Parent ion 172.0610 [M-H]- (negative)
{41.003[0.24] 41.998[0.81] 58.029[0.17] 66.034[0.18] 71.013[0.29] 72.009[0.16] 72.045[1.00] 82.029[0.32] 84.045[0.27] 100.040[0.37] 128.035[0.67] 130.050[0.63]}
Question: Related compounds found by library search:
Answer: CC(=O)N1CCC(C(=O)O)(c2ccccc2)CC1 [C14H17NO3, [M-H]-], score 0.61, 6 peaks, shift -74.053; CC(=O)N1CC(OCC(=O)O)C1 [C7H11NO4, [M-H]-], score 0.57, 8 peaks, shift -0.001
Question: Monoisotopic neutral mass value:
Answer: 173.0688
Question: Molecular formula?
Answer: C7H11NO4
Question: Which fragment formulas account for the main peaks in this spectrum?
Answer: 130.050 C5H8NO3-; 128.035 C5H6NO3-; 100.040 C4H6NO2-; 84.045 C4H6NO-; 82.029 C4H4NO-; 72.045 C3H6NO-; 71.013 C3H3O2-; 41.998 CNO-
Question: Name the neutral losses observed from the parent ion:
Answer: C2H2O (ketene) to 130.050
Question: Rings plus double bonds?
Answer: 3
Question: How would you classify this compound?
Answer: Organic acids and derivatives > Carboxylic acids and derivatives > Amino acids, peptides, and analogues
Question: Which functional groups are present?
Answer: carboxylic acid; amide; alcohol; pyrrolidine
Question: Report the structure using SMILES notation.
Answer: CC(=O)N1CC(O)CC1C(=O)O
Question: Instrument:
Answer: Orbitrap ID-X
Question: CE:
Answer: NCE 60%
